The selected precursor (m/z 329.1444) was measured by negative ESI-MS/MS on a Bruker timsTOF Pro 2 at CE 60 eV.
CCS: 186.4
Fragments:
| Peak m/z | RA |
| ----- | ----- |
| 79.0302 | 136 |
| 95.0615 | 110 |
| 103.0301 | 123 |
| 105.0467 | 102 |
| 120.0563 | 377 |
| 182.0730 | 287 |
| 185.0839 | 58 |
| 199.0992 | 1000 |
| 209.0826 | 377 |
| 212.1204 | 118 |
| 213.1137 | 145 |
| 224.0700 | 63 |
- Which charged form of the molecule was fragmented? [M-H]-
- Computed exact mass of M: 330.1514
- What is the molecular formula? C17H22N4OS
- Candidate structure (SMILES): Cc1nc(-c2ccccn2)nc(NCC2(O)CCSCC2)c1C
- Identified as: 4-({[5,6-dimethyl-2-(pyridin-2-yl)pyrimidin-4-yl]amino}methyl)thian-4-ol
